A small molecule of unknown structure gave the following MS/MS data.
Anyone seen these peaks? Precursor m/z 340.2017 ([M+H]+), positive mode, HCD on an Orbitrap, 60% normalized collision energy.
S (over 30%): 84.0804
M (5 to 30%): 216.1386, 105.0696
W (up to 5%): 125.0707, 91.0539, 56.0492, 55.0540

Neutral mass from [M+H]+: 340.2017 - 1.0073 = 339.1944 Da.
Q: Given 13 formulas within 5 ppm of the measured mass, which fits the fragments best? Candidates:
C20H25N3O2 -0.7 ppm, 100%
C15H26ClN7 +1.8 ppm, 97%
C13H22FN9O +3.8 ppm, 100%
C17H26FN3O3 -4.1 ppm, 100%
Coverage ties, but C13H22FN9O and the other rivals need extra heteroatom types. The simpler C20H25N3O2 is right (-0.7 ppm; RDBE 10).
Subformula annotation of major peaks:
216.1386 C14H18NO+, loss of C6H8N2O
125.0707 C6H9N2O+, loss of C14H17NO
105.0696 C8H9+, loss of C12H17N3O2
91.0539 C7H7+, loss of C13H19N3O2; benzyl/tropylium
84.0804 C5H10N+, loss of C15H16N2O2; tetrahydropyridinium (piperidine type)
56.0492 C3H6N+, loss of C17H20N2O2
All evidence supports C20H25N3O2 with the connectivity Cc1cc(C)nc(OC2CCCN(C(=O)CCc3ccccc3)C2)n1.
